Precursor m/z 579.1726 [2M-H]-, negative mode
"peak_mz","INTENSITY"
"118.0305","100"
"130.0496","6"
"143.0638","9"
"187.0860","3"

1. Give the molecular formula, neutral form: C14H14N2O5
2. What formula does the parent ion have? C28H27N4O10-
3. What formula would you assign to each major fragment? 130.0496 C5H8NO3-, 118.0305 C7H4NO-
4. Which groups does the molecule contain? carboxylic acid; amide; nitrile; benzene ring; morpholine
5. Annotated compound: 4-[2-(4-cyanophenoxy)acetyl]morpholine-2-carboxylic acid
6. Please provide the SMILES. N#Cc1ccc(OCC(=O)N2CCOC(C(=O)O)C2)cc1
7. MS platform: Bruker timsTOF Pro 2
8. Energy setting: 60 eV
9. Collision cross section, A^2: 230.4
